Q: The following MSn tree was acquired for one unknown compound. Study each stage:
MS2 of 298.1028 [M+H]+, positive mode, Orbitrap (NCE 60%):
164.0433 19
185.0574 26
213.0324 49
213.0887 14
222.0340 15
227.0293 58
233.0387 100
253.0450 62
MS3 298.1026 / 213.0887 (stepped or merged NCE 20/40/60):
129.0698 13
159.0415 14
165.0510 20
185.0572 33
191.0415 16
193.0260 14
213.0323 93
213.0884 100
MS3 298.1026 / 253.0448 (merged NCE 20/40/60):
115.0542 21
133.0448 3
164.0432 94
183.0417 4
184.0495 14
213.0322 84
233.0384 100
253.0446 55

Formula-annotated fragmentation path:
C13H14F6N+, minus CH2F3N gives C12H12F3+
C13H14F6N+, minus C2H7N gives C11H7F6+
FORMULA: C13H13F6N
SMILES: FC(F)(F)c1cc(C2CCCCN2)cc(C(F)(F)F)c1
NAME: (2S)-2-[3,5-bis(trifluoromethyl)phenyl]piperidine
